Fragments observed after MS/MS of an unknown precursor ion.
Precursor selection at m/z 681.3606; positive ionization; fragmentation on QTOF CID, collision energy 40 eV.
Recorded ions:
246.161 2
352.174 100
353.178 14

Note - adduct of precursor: [2M+Na]+
What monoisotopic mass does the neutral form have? 329.1852
What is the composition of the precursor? C34H46N10NaO4+
Which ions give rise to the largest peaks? 352.174 C17H23N5NaO2+
Give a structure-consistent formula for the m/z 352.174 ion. C17H23N5NaO2+
Elemental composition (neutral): C17H23N5O2
Degrees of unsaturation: 9
Notes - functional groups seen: amide, pyrazole
Structural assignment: Cc1nc(C2CCCCCN2C(=O)c2[nH]nc3c2CCCC3)no1
